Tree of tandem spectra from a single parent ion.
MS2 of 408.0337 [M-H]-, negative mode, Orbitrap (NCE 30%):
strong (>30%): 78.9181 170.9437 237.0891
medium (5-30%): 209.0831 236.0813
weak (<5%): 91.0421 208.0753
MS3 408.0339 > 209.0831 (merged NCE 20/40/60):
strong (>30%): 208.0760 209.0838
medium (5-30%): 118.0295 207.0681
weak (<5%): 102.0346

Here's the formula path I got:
C20H15BrN3O2- -(C6H4BrN2O)-> C14H11NO-
formula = C20H16BrN3O2
smiles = O=C(NN=Cc1ccncc1)c1ccc(COc2ccccc2Br)cc1
